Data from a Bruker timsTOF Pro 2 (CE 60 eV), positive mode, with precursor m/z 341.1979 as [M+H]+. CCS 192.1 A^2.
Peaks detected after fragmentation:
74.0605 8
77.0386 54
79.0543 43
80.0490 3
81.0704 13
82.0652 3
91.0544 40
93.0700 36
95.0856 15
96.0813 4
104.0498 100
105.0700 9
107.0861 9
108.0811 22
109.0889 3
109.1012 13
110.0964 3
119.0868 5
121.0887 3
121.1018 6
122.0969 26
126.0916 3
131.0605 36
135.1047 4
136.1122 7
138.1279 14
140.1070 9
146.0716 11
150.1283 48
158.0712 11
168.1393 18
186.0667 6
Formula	C19H24N4O2
Smiles	O=C(Cn1cnc(-c2ccccc2)n1)N1CCC(O)(C2CCC2)CC1
Name	1-(4-cyclobutyl-4-hydroxypiperidin-1-yl)-2-(3-phenyl-1H-1,2,4-triazol-1-yl)ethan-1-one
